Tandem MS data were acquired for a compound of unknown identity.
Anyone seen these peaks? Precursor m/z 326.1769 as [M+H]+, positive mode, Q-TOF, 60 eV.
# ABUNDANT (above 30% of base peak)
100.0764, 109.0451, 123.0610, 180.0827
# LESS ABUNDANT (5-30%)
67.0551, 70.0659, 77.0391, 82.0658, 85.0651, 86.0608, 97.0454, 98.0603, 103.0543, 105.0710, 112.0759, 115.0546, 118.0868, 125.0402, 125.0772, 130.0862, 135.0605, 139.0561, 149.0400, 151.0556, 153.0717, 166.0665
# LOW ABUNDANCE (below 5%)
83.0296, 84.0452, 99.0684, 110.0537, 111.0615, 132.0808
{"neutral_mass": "325.1689", "precursor_ion": "C17H25FNO4+", "fragments": "123.0610 C8H8F+, 109.0451 C7H6F+, 100.0764 C5H10NO+", "diagnostic_ions": "109.0451 = fluorobenzyl", "formula": "C17H24FNO4", "rdbe": "6", "groups": "alcohol; tertiary amine; benzene ring; aryl fluoride", "smiles": "OC(COC1CCOCC1)CN1CCOc2cccc(F)c2C1"}
